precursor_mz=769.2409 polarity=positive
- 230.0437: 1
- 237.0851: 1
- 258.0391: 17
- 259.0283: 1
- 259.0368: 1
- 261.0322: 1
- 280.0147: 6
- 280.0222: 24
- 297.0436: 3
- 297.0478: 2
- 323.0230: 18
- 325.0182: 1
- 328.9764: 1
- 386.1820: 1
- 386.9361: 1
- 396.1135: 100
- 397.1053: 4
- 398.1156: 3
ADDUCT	[2M+Na]+
FORMULA	C14H23N5O3S2
SMILES	CC(Sc1nnc(N2CCOCC2)s1)C(=O)NC(=O)NC(C)(C)C
NAME	3-tert-butyl-1-(2-{[5-(morpholin-4-yl)-1,3,4-thiadiazol-2-yl]sulfanyl}propanoyl)urea
INSTRUMENT	Bruker timsTOF Pro 2
COLLISION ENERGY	stepped 20/40/60 eV
CCS	268.1
